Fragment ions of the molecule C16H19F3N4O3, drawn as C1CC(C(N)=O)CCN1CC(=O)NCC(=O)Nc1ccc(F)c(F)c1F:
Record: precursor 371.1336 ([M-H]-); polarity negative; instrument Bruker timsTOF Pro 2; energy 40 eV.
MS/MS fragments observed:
# HIGH [>30%]
146.0227 [C6H3F3N-]	154.0108 [C7H2F2NO-]	183.0379 [C8H5F2N2O-]
# MID [5-30%]
127.0879 [C6H11N2O-]	154.0158	156.0271 [C7H4F2NO-]	203.0439 [C8H6F3N2O-]
Collision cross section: 180.7
